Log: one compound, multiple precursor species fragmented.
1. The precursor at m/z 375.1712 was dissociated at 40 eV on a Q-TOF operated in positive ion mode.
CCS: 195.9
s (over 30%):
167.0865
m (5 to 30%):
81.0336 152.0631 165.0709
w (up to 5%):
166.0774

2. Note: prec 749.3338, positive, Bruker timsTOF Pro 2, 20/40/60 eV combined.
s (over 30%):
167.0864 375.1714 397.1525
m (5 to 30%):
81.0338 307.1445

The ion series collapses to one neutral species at 374.1639 from 375.1712 as [M+H]+, 374.1633 from 749.3338 as [2M+H]+.
FORMULA	C23H22N2O3
FRAGMENTS	from the [M+H]+ precursor, 167.0865 C13H11+, 166.0774 C13H10+, 165.0709 C13H9+, 81.0336 C5H5O+
SMILES	O=C(NC(c1ccccc1)c1ccccc1)C1CC(=O)N(Cc2ccco2)C1
